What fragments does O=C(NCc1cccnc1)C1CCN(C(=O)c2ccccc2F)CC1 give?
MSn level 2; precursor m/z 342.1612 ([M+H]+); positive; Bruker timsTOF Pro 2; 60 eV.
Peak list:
| Mass | RA | label |
| ---: | ---: | ---: |
| 74.0151 | 0.04 |  |
| 75.0231 | 0.08 | C6H3+ |
| 80.0496 | 0.03 | C5H6N+ |
| 92.0497 | 0.03 | C6H6N+ |
| 95.0294 | 0.44 | C6H4F+ |
| 109.0765 | 0.05 | C6H9N2+ |
| 123.0245 | 1.00 | C7H4FO+ |
CCS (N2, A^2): 172.2
